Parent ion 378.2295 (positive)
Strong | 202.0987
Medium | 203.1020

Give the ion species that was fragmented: [M+H]+. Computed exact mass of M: 377.2216. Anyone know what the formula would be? C22H27N5O. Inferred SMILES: Cc1nn(C)c(Oc2cccnc2)c1CN1CCN(c2cccc(C)c2)CC1. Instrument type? Bruker timsTOF Pro 2. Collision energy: 20 eV. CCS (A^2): 194.2.
